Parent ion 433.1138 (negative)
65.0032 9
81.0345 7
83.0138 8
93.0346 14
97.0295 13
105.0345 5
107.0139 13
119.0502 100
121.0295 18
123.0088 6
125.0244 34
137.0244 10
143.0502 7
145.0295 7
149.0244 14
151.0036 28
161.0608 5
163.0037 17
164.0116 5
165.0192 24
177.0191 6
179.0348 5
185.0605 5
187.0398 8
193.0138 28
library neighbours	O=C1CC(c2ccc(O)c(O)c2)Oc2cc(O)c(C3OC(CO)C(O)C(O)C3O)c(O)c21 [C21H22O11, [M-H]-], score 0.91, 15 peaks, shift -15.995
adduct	[M-H]-
neutral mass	434.1213
candidate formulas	C21H22O10 (-0.5 ppm), C15H27Cl2F2N4O2P (-1.4 ppm), C18H20ClFN8S (+1.5 ppm), C28H16F2N2O (-4.6 ppm); 133 CHNOPSFCl formulas within 5 ppm
formula	C21H22O10
fragments	193.0138 C9H5O5-; 165.0192 C8H5O4-; 163.0037 C8H3O4-; 151.0036 C7H3O4-; 125.0244 C6H5O3-; 121.0295 C7H5O2-; 119.0502 C8H7O-; 93.0346 C6H5O-
smiles	O=C1CC(c2ccc(O)cc2)Oc2cc(O)c(C3OC(CO)C(O)C(O)C3O)c(O)c21
name	Naringenin-6-C-glucoside
instrument	Orbitrap ID-X
collision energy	NCE 60%
